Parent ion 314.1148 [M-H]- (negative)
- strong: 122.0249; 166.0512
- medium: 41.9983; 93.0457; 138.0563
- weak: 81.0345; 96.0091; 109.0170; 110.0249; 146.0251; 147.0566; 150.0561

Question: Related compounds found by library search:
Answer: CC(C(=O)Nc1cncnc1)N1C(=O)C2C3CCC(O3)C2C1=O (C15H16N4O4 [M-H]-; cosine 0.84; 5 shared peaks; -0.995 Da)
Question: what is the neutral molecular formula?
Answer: C16H17N3O4
Question: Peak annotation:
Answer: 166.0512 C8H8NO3-; 138.0563 C7H8NO2-; 122.0249 C6H4NO2-; 93.0457 C5H5N2-; 41.9983 CNO-
Question: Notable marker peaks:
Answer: 41.9983 = cyanate
Question: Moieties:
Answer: amide, imide, pyridine
Question: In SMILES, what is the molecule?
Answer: CC(C(=O)Nc1ccncc1)N1C(=O)C2C3CCC(O3)C2C1=O
Question: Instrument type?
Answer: Orbitrap ID-X
Question: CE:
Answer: NCE 60%
